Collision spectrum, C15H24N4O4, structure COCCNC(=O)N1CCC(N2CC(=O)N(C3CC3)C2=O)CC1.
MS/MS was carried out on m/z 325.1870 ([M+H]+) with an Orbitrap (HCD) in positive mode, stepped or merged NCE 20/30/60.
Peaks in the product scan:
- 42.034 | 10
- 55.054 | 9
- 56.049 | 14
- 67.054 | 33
- 68.049 | 21
- 84.081 | 32
- 111.055 | 9
- 139.086 | 8
- 141.066 | 15
- 167.081 | 8
- 179.082 | 36
- 224.139 | 58
- 250.119 | 100
- 268.129 | 20
- 293.161 | 33
- 325.187 | 78
